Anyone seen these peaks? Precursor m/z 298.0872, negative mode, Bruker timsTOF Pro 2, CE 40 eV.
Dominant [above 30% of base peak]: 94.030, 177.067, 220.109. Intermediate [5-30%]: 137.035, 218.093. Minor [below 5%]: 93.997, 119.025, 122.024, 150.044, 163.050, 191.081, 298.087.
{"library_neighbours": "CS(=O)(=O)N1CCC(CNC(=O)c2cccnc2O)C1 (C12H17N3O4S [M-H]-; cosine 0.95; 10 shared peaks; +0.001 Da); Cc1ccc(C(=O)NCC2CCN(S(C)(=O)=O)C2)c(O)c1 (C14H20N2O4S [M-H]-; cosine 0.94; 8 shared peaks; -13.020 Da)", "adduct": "[M-H]-", "formula": "C12H17N3O4S", "fragments": "220.109 C11H14N3O2-; 218.093 C11H12N3O2-; 177.067 C9H9N2O2-; 163.050 C8H7N2O2-; 137.035 C6H5N2O2-; 94.030 C5H4NO-", "smiles": "CS(=O)(=O)N1CCC(CNC(=O)c2ncccc2O)C1"}
